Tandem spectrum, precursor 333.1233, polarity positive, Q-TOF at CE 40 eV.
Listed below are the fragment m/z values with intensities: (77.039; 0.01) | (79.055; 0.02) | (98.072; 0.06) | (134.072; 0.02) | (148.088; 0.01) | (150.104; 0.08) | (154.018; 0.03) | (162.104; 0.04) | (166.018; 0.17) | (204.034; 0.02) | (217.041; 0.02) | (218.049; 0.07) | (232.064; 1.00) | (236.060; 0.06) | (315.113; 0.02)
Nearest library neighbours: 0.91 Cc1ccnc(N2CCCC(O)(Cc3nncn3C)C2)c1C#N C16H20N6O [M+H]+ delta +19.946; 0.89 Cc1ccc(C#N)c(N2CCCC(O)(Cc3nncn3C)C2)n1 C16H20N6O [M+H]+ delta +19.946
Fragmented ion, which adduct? [M+H]+
How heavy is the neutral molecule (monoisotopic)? 332.1152
Formula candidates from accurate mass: C18H18F2N2S (+0.4 ppm), C16H20F3O2P (+2.2 ppm), C15H17ClN6O (+2.4 ppm), C14H17N6O2P (+2.9 ppm); 76 CHNOPSFCl formulas within 10 ppm
Formula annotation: C15H17ClN6O
Annotate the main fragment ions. 236.060 C11H11ClN3O+, 232.064 C12H11ClN3+, 218.049 C11H9ClN3+, 166.018 C7H5ClN3+, 98.072 C4H8N3+
Putative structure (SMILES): Cn1cnnc1CC1(O)CCCN(c2ncc(C#N)cc2Cl)C1
